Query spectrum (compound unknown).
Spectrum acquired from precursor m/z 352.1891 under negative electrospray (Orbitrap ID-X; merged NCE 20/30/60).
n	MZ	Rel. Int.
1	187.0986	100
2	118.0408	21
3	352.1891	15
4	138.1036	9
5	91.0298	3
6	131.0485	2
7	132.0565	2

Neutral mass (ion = [M-H]-): 352.1891 + 1.0073 = 353.1964 Da.
A 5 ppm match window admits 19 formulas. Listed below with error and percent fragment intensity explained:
C18H23N7O -0.1 ppm, 100%
C15H24FN7O2 -3.3 ppm, 100%
C17H27F4NO2 -4.0 ppm, 74%
C16H28N5O2P -4.8 ppm, 100%
Parsimony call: C18H23N7O (-0.1 ppm, RDBE 11) beats C15H24FN7O2, which covers the fragments equally but needs more heteroatom kinds.
Assign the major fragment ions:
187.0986 C10H11N4-, loss of C8H11N3O
138.1036 C7H12N3-, loss of C11H10N4O
118.0408 C6H4N3-, loss of C12H18N4O
Fragment-to-structure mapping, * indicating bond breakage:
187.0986 *N1CCN(c2ccc(C#N)cn2)CC1
138.1036 *Nc1cc(CCC)nn1C
118.0408 *N(*)c1ccc(C#N)cn1
Our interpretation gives 4-(5-cyanopyridin-2-yl)-N-(1-methyl-3-propyl-1H-pyrazol-5-yl)piperazine-1-carboxamide (C18H23N7O): CCCc1cc(NC(=O)N2CCN(c3ccc(C#N)cn3)CC2)n(C)n1
